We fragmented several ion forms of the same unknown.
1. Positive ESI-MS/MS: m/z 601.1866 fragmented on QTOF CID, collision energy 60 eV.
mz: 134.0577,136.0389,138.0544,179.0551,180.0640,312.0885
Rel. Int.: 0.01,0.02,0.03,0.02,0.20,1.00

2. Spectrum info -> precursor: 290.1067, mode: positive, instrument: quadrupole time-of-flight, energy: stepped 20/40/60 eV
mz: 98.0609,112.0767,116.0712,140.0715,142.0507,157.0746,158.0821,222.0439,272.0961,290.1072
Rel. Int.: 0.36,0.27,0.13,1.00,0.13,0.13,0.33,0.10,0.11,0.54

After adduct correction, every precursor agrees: 289.0987 from 601.1866 as [2M+Na]+; 289.0994 from 290.1067 as [M+H]+.
Formula	C12H19NO5S
Fragments	from the [2M+Na]+ precursor, 312.0885 C12H19NNaO5S+, 180.0640 C7H11NNaO3+
Smiles	O=C(O)C1CCN(C(=O)CS(=O)(=O)C2CCCC2)C1
Name	1-[2-(cyclopentanesulfonyl)acetyl]pyrrolidine-3-carboxylic acid
